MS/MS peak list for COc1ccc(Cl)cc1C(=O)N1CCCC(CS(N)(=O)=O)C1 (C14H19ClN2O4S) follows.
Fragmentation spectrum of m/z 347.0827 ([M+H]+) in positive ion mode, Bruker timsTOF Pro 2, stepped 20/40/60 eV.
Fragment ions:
77.0388	4
111.0002	15
125.9875	15
153.9828	6
169.0058	100
347.0831	18
Collision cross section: 172.8
